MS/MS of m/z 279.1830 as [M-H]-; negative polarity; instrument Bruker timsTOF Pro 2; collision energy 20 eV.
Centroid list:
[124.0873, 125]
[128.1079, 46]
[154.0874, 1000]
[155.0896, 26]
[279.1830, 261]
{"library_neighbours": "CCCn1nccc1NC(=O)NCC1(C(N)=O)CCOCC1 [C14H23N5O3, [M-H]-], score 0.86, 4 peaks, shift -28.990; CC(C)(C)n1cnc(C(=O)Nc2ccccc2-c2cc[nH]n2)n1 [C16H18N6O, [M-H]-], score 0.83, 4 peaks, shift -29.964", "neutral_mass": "280.1899", "candidate_formulas": "C14H24N4O2 (+1.3 ppm), C11H25FN4O3 (-2.8 ppm), C13H28O6 (+6.0 ppm), C12H23F3N4 (+10.0 ppm); 7 CHNOPSFCl formulas within 10 ppm", "formula": "C14H24N4O2", "rdbe": "5", "name": "3-(3-ethyl-1-methyl-1H-pyrazol-4-yl)-1-[(1-hydroxycyclohexyl)methyl]urea", "smiles": "CCc1nn(C)cc1NC(=O)NCC1(O)CCCCC1"}
